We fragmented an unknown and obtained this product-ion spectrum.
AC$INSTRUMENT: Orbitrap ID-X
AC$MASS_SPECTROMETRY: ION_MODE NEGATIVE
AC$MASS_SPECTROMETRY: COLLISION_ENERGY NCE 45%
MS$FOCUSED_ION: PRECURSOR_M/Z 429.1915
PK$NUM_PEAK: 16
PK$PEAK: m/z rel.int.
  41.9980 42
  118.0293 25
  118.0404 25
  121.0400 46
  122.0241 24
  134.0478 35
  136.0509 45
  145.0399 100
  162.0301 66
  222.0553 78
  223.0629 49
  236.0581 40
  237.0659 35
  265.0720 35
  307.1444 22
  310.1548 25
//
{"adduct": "[M-H]-", "precursor_ion": "C25H25N4O3-", "formula": "C25H26N4O3", "groups": "amide, lactam, aniline nitrogen, benzene ring, pyridine", "smiles": "CCCCCOc1ccc(C2Nc3ccccc3C(=O)N2NC(=O)c2ccncc2)cc1"}
